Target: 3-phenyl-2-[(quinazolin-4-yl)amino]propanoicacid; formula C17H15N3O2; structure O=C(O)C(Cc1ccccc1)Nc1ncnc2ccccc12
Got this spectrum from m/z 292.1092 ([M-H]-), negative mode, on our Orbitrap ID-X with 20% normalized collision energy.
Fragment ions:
30-100%:
144.0555 [C8H6N3-] / 157.0632 [C9H7N3-] / 248.1175 [C16H14N3-]
5-30%:
91.0545 [C7H7-] / 156.0555 [C9H6N3-] / 292.1071 [C17H14N3O2-]
